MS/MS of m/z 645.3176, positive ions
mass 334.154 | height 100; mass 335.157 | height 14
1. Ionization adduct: [2M+Na]+
2. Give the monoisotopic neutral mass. 311.1634
3. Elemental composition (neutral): C18H21N3O2
4. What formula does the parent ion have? C36H42N6NaO4+
5. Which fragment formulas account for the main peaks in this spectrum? 334.154 C18H21N3NaO2+
6. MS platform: Bruker timsTOF Pro 2
7. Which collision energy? 40 eV
8. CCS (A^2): 249.0
